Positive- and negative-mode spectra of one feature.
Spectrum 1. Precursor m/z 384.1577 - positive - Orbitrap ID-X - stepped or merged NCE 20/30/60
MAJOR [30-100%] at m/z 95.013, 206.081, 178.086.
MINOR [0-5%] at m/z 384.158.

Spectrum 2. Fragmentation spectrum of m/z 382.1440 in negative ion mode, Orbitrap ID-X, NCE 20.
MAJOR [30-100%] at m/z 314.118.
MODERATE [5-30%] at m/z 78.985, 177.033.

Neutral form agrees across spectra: 383.1504 from 384.1577 as [M+H]+, 383.1513 from 382.1440 as [M-H]-.
1. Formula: C17H25N3O5S
2. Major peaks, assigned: from the [M-H]- precursor, 314.118 C13H20N3O4S-, 177.033 C5H9N2O3S-, 78.985 CH3O2S-
3. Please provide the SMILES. O=C(NCCN1CCS(=O)(=O)CC1)C1CCCCN1C(=O)c1ccco1
